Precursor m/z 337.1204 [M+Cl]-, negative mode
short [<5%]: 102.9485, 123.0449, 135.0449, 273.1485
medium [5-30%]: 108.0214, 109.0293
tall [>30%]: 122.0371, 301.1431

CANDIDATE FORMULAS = C19H23FS (+1.8 ppm), C16H24F2OS (-2.0 ppm), C18H22O4 (-2.7 ppm); 13 CHNOPSFCl formulas within 5 ppm
FORMULA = C18H22O4
PRECURSOR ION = C18H22ClO4-
CLASS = Lignans, neolignans and related compounds / Dibenzylbutane lignans
NP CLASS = Shikimates and Phenylpropanoids; Lignans; Dibenzylbutane lignans
SMILES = CC(Cc1ccc(O)c(O)c1)C(C)Cc1ccc(O)c(O)c1
NAME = Masoprocol
REPORTED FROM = Schisandra chinensis, Larrea tridentata and others
INSTRUMENT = Orbitrap ID-X, MSn scans merged into one pseudo-MS2
COLLISION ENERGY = merged NCE 15/20/40/60
